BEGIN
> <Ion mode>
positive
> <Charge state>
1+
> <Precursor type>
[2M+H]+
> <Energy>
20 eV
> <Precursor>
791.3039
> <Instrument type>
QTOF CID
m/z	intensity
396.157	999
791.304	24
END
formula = C21H21N3O5
